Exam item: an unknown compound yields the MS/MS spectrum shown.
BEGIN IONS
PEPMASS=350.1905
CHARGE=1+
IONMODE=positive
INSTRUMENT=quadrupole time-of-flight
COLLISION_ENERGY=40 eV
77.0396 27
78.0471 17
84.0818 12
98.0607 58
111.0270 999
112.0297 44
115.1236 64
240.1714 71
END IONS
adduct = [M+H]+
formula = C18H27N3O2S
smiles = C1CCC(=O)NC1C(=O)N(C)CC1CCN(Cc2ccc(C)s2)C1
